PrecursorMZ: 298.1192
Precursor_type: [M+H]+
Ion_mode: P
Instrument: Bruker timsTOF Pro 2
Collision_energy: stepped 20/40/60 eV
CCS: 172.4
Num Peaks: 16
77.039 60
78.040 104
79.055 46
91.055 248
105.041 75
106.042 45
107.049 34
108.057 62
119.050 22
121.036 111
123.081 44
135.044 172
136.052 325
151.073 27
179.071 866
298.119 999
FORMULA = C16H15N3O3
FRAGMENTS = 135.044 C8H7O2+, 91.055 C7H7+, 77.039 C6H5+
DIAGNOSTIC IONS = 77.039 = phenyl
SMILES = COc1ccc(-c2nc(-c3ccccn3)no2)c(C)c1OC
